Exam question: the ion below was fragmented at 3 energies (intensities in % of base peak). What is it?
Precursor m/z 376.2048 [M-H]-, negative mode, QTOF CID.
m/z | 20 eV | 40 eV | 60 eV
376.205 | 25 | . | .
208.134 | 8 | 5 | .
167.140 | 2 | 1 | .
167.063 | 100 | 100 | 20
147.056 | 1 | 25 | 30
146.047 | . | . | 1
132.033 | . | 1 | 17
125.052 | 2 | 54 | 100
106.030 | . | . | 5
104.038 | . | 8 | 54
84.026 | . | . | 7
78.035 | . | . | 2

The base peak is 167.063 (C8H8FN2O-) when the collision energy is low and 125.052 (C6H6FN2-) when it is high.
1. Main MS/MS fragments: 167.063 C8H8FN2O-; 147.056 C8H7N2O-; 132.033 C7H4N2O-; 125.052 C6H6FN2-; 104.038 C6H4N2-
2. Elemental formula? C20H28FN3O3
3. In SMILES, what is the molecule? c1cc(NC(=O)C2(CC(=O)NC(C)(C)C)CCCC2)cc(NC(C)=O)c1F
